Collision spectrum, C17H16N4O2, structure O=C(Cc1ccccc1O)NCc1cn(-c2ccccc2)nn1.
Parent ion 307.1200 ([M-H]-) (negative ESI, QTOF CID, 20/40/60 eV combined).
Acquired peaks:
{"ions": [[92.051, 0.37], [107.051, 0.50, "C7H7O-"], [116.050, 0.27, "C8H6N-"], [118.066, 0.06, "C8H8N-"], [132.045, 0.06, "C8H6NO-"], [133.029, 0.52, "C8H5O2-"], [143.061, 0.20, "C9H7N2-"], [145.077, 0.80], [150.056, 1.00, "C8H8NO2-"], [186.056, 0.05], [236.108, 0.16], [307.121, 0.90, "C17H15N4O2-"]]}
